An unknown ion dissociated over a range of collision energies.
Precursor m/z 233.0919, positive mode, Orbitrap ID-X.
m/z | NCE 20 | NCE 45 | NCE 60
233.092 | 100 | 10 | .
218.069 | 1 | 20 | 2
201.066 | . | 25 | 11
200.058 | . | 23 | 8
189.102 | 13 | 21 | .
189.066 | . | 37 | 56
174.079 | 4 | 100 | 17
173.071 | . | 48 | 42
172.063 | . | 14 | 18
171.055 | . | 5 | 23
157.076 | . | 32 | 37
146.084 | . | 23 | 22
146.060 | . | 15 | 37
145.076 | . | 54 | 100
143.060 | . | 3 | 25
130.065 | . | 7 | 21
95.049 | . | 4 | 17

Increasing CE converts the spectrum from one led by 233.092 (C12H13N2O3+) to one led by 145.076 (C9H9N2+).
- Adduct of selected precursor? [M+H]+
- Anyone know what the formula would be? C12H12N2O3
- Candidate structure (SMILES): c1(C(=O)O)cnn(-c2ccccc2OC)c1C
